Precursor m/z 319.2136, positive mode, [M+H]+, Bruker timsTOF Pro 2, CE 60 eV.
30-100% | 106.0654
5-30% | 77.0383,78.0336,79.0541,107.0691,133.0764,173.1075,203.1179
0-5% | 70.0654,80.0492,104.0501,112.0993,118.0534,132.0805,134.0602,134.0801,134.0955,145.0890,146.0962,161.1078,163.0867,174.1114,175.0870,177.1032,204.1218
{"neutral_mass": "318.2056", "fragments": "203.1179 C12H15N2O+, 177.1032 C10H13N2O+, 173.1075 C11H13N2+, 133.0764 C8H9N2+, 106.0654 C7H8N+, 79.0541 C6H7+, 78.0336 C5H4N+, 77.0383 C6H5+", "formula": "C17H26N4O2", "groups": "amide; tertiary amine; pyridine", "name": "N-ethyl-2-[4-(3-ethylpyridine-2-carbonyl)-1,4-diazepan-1-yl]acetamide", "smiles": "CCNC(=O)CN1CCCN(C(=O)c2ncccc2CC)CC1"}
